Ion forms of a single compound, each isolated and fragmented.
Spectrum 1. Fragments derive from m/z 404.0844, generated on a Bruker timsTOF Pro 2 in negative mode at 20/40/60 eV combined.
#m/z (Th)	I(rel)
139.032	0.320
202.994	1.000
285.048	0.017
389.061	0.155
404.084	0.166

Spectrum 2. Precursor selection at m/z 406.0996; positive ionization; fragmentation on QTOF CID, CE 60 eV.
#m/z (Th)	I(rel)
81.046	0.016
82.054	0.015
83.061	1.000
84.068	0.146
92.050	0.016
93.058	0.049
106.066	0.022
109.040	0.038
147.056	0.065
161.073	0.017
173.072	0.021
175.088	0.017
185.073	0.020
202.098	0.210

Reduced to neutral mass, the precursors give 405.0917 from 404.0844 as [M-H]-; 405.0923 from 406.0996 as [M+H]+.
Formula: C19H20ClN3O3S
Fragments: from the [M-H]- precursor, 389.061 C18H16ClN3O3S-, 202.994 C8H8ClO2S-, 139.032 C8H8Cl-
Smiles: Cc1cc(S(=O)(=O)Nc2c(C)n(C)n(-c3ccccc3)c2=O)c(C)cc1Cl
